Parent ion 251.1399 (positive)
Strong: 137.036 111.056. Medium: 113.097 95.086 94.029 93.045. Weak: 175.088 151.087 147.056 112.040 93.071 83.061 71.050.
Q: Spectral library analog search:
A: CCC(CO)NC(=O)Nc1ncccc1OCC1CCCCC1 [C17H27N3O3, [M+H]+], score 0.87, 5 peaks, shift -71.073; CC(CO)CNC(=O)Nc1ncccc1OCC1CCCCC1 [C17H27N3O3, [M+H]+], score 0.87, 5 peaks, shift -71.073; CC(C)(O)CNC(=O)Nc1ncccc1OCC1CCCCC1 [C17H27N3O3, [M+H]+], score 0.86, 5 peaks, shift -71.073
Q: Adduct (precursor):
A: [M+H]+
Q: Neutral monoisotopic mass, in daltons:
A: 250.1317
Q: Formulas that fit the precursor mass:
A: C13H18N2O3 (+3.5 ppm), C12H23ClO3 (-3.8 ppm), C11H20F2N2S (+4.4 ppm); 10 CHNOPSFCl formulas within 10 ppm
Q: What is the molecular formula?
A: C13H18N2O3
Q: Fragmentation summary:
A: 137.036 C6H5N2O2+, 111.056 C5H7N2O+, 94.029 C5H4NO+
Q: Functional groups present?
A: amide; pyridine
Q: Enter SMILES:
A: C1COC(CC)C(C(=O)Nc2ncccc2O)C1
Q: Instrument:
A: Bruker timsTOF Pro 2
Q: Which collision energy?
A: 40 eV
